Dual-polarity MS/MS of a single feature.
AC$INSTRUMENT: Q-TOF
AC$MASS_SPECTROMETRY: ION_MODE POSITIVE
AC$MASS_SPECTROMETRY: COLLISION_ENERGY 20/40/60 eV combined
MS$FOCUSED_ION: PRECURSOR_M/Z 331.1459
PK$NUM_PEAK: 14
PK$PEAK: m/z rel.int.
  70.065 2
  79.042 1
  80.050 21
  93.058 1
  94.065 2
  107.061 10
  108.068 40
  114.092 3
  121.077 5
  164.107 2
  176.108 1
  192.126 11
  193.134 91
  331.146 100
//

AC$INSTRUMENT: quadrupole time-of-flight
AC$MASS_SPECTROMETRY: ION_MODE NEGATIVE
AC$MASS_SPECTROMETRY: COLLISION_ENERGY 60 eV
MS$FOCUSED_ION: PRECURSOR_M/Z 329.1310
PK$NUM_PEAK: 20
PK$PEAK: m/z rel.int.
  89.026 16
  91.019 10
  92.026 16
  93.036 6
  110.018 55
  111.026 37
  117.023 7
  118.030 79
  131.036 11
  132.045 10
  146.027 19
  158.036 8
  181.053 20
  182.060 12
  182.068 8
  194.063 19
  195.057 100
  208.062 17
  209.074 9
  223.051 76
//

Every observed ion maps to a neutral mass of 330.1386 from 331.1459 as [M+H]+; 330.1383 from 329.1310 as [M-H]-.
1. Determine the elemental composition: C18H19FN2O3
2. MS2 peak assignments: from the [M+H]+ precursor, 114.092 C6H12NO+; 108.068 C6H8N2+; 107.061 C6H7N2+; 80.050 C5H6N+
3. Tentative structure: O=C(c1c(O)cccc1F)N(Cc1ccncc1)CC1CCCO1
4. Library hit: 2-fluoro-6-hydroxy-N-[(oxolan-2-yl)methyl]-N-[(pyridin-4-yl)methyl]benzamide
